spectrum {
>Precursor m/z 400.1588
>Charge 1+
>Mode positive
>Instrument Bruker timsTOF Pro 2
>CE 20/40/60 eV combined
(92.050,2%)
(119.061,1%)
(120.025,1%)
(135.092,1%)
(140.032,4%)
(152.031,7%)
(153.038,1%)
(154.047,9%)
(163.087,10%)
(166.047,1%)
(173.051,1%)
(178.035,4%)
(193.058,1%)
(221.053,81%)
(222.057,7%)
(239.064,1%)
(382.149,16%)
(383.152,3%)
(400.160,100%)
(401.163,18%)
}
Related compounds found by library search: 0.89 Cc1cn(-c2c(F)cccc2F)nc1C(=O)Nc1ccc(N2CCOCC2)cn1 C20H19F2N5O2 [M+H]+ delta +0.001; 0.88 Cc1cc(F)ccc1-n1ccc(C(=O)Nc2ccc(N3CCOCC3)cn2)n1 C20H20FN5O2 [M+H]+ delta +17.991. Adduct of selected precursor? [M+H]+. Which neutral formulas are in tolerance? C12H26N5O8P (-0.9 ppm), C20H19F2N5O2 (+2.1 ppm), C17H25F4NO3S (+6.0 ppm), C19H27ClFN3OS (-8.1 ppm); 117 CHNOPSFCl formulas within 10 ppm. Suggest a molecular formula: C20H19F2N5O2. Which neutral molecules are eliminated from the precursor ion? H2O (water) to 382.149. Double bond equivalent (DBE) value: 13. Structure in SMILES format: Cc1cc(C(=O)Nc2ccc(N3CCOCC3)cn2)nn1-c1c(F)cccc1F. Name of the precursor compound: 1-(2,6-difluorophenyl)-5-methyl-N-[5-(morpholin-4-yl)pyridin-2-yl]-1H-pyrazole-3-carboxamide.
